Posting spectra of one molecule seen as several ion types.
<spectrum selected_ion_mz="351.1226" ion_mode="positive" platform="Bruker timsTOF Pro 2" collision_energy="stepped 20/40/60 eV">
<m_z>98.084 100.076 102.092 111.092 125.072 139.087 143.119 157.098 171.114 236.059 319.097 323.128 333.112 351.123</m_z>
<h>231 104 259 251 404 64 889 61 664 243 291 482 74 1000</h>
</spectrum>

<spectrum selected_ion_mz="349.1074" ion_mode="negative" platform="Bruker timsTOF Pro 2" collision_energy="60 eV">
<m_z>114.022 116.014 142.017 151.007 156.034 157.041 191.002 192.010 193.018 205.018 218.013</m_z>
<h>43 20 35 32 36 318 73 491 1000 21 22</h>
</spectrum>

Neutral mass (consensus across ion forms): 350.1153 from 351.1226 as [M+H]+; 350.1147 from 349.1074 as [M-H]-
1. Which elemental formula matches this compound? C16H19ClN4O3
2. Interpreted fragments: from the [M-H]- precursor, 193.018 C9H6ClN2O-, 191.002 C9H4ClN2O-, 157.041 C9H5N2O-, 151.007 C7H4ClN2-, 114.022 C7H2N2-
3. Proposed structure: c12cc(Cl)ccc1nc(CN1CCN(CCOC)C(=O)C1)[nH]c2=O
